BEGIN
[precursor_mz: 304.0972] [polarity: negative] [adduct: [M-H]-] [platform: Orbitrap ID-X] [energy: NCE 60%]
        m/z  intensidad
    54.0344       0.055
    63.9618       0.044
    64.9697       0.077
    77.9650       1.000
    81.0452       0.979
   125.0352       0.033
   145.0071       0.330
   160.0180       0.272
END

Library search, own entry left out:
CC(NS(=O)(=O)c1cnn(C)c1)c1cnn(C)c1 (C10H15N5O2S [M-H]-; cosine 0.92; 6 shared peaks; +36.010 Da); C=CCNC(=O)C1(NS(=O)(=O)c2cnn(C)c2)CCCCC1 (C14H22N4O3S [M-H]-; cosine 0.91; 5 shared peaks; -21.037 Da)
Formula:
C11H19N3O5S
Q: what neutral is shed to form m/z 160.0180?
C7H12O3
Structure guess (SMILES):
CC(C)C(C)(O)CNS(=O)(=O)c1cnn(CC(=O)O)c1
